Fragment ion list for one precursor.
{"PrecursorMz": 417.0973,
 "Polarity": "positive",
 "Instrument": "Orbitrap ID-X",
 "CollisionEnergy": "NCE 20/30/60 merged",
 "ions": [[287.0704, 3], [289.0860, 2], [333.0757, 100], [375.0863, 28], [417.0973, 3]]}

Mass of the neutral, [M+H]+ basis: 417.0973 - 1.0073 = 416.0900 Da
Within 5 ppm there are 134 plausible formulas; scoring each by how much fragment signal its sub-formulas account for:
C17H16N6O5S -0.6 ppm, 100%
C24H16O7 +1.0 ppm, 100%
C16H17F5O7 +1.4 ppm, 100%
Tied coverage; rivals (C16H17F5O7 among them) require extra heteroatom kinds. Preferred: C24H16O7, +1.0 ppm, RDBE 17.
So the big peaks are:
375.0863 C22H15O6+, loss of ketene (C2H2O)
333.0757 C20H13O5+, loss of C4H4O2
Structural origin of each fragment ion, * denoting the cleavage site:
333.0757 *Oc1ccc2c(c1)Oc1cc(O*)ccc1C21OC(=O)c2ccccc21
The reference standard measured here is Fluorescein diacetate, C24H16O7, c12ccc(OC(C)=O)cc1Oc1cc(OC(C)=O)ccc1C21OC(=O)c2ccccc21.
Be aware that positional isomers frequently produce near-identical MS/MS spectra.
